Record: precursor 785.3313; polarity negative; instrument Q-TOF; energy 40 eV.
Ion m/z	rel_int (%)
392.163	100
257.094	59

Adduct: [2M-H]-
Formula: C22H23N3O4
Precursor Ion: C44H45N6O8-
Fragments: 392.163 C22H22N3O4-; 257.094 C14H13N2O3-
Smiles: O=C(NC1CC1)c1ccc(NC(=O)C2CC(=O)N(c3cccc(OC)c3)C2)cc1
